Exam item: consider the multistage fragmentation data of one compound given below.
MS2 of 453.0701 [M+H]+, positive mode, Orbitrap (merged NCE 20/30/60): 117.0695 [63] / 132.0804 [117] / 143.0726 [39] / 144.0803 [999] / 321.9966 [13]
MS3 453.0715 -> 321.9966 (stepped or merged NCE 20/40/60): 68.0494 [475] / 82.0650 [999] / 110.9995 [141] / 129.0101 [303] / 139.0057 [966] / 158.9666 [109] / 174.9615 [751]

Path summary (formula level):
C20H22ClN2O4S2+ -(C9H9N)-> C11H13ClNO4S2+
1. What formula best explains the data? C20H21ClN2O4S2
2. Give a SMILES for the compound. O=S1(=O)CC(NCCc2c[nH]c3ccccc23)C(S(=O)(=O)c2ccc(Cl)cc2)C1
